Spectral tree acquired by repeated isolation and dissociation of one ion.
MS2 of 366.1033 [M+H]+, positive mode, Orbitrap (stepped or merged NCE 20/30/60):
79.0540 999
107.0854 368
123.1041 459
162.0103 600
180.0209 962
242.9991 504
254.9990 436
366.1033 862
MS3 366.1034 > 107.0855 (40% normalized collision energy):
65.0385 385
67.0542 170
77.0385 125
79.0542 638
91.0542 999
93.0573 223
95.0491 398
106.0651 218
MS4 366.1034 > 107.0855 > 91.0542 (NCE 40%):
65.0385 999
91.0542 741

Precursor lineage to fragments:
C17H21ClN3O2S+ -(C9H10ClN3O2S)-> C8H11+ -(CH4)-> C7H7+
1. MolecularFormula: C17H20ClN3O2S
2. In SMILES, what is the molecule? NCC1CN(S(=O)(=O)c2cccc3c(Cl)ccnc23)C2(CCC2)C1
